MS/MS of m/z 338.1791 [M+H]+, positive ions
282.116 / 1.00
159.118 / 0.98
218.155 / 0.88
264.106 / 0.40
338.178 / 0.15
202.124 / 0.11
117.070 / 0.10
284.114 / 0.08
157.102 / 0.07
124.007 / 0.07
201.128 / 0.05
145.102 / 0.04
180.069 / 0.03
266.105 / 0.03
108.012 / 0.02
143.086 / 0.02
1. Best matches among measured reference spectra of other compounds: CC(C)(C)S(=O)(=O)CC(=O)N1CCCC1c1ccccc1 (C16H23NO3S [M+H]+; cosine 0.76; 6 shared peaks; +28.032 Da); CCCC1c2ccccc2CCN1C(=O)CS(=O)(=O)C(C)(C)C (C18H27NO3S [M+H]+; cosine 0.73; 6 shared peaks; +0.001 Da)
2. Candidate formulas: C11H27N7OS2 (-0.1 ppm), C18H27NO3S (+2.0 ppm), C15H26ClF2N3O (-4.2 ppm), C10H23F4N5O3 (-5.6 ppm), C18H24FNO4 (+8.6 ppm); 31 CHNOPSFCl formulas within 10 ppm
3. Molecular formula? C18H27NO3S
4. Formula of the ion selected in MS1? C18H28NO3S+
5. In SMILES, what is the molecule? CC1(CNC(=O)CS(=O)(=O)C(C)(C)C)CCCc2ccccc21
6. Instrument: Bruker timsTOF Pro 2
7. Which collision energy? 20 eV
8. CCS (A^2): 179.2
